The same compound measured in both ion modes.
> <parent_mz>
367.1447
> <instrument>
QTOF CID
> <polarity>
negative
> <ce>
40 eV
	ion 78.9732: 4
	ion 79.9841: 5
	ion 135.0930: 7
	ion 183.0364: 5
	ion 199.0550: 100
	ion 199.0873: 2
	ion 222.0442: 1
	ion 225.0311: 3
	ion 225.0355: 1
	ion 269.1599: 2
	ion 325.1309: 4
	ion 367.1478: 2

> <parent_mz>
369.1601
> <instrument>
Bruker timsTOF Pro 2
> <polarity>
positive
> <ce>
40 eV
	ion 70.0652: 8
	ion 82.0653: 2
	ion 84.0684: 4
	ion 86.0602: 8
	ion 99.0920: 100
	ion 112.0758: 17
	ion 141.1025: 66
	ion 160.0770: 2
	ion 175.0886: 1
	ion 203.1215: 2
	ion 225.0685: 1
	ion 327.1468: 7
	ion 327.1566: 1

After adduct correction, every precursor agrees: 368.1520 from 367.1447 as [M-H]-; 368.1528 from 369.1601 as [M+H]+.
Question: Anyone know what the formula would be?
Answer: C16H24N4O4S
Question: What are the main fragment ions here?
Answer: from the [M+H]+ precursor, 141.1025 C7H13N2O+, 112.0758 C6H10NO+, 99.0920 C5H11N2+, 86.0602 C4H8NO+, 70.0652 C4H8N+
Question: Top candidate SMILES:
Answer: C1CN(C(C)=O)CCN1CC(=O)Nc1cc(S(N)(=O)=O)cc(C)c1C
